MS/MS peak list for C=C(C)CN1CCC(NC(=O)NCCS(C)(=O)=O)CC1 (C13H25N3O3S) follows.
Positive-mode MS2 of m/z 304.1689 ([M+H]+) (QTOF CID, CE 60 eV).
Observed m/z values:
strong (>30%): 82.0653 84.0810 138.1285
medium (5-30%): 78.9851 94.0658 108.0808 110.0961 125.0711
Collision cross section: 164.6
